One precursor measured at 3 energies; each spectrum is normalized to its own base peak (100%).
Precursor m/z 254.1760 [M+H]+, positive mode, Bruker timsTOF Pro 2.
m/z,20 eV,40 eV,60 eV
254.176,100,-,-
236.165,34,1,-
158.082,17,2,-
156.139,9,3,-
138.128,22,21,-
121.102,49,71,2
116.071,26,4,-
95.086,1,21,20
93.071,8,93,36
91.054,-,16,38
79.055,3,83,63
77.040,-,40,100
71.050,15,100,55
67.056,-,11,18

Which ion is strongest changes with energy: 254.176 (C14H24NO3+) at the low end, 77.040 (C6H5+) at the high end.
FRAGMENTS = 236.165 C14H22NO2+; 158.082 C7H12NO3+; 138.128 C9H16N+; 121.102 C9H13+; 116.071 C5H10NO2+; 95.086 C7H11+; 93.071 C7H9+; 91.054 C7H7+
FORMULA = C14H23NO3
SMILES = O=C(NCC1CC2CCCCC2O1)C1CCCO1
